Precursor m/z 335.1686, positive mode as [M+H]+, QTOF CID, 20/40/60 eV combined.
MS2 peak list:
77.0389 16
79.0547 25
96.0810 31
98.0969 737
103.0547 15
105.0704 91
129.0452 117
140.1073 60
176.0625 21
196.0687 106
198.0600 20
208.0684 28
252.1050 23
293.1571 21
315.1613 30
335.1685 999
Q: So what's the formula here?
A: C17H20F2N4O
Q: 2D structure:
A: CC(=O)N1CCC(CNc2nc(C(F)F)nc3ccccc23)CC1
